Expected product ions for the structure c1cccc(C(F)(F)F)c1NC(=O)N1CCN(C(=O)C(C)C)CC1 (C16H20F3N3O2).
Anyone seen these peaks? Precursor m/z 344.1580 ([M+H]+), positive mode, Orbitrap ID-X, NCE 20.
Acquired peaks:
183.1130;55 <C9H15N2O2+>, 157.1335;206 <C8H17N2O+>, 113.0708;999 <C5H9N2O+>, 87.0916;596 <C4H11N2+>, 71.0491;81 <C4H7O+>,
43.0543;86 <C3H7+>, 41.0386;29 <C3H5+>
